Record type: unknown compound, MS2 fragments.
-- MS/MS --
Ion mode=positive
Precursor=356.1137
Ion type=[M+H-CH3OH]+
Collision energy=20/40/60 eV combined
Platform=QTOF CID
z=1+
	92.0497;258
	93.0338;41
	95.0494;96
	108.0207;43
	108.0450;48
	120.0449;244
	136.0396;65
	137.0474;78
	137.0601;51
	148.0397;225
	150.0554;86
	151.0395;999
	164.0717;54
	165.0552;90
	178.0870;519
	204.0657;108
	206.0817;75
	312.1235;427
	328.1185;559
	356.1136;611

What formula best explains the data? C20H21NO7. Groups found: ester, amide, methoxy, benzene ring. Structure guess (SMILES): COC(=O)c1ccc(OC)cc1OCC(=O)Nc1ccc2c(c1)OCCCO2. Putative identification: methyl 2-{[(3,4-dihydro-2H-1,5-benzodioxepin-7-yl)carbamoyl]methoxy}-4-methoxybenzoate.
